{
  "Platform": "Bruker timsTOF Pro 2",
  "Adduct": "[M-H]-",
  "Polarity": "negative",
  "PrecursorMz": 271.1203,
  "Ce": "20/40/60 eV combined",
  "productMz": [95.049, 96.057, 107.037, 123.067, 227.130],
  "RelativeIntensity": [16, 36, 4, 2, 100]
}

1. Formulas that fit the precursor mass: C14H16N4O2 (+0.9 ppm), C11H20ClF3N2 (+3.2 ppm), C8H18F2N4O4 (-7.5 ppm); 21 CHNOPSFCl formulas within 10 ppm
2. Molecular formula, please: C14H16N4O2
3. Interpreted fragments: 227.130 C13H15N4-, 107.037 C4H3N4-, 96.057 C4H6N3-
4. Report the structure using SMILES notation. c1ccc2c(c1)C(C(=O)O)CN(Cc1nc(C)n[nH]1)C2
